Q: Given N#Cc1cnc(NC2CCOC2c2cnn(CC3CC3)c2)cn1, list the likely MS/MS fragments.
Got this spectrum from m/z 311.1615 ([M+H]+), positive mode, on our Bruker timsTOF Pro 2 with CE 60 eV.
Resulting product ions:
- 81.044 100
- 133.051 87
- 104.025 64
- 80.049 61
- 106.039 54
- 92.050 53
- 119.061 49
- 77.013 46
- 95.023 26
- 121.051 24
- 132.056 23
- 145.051 23
- 93.045 23
- 157.049 21
- 65.038 21
- 144.056 17
- 117.046 16
- 171.066 16
- 107.061 15
Ion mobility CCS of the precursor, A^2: 181.2
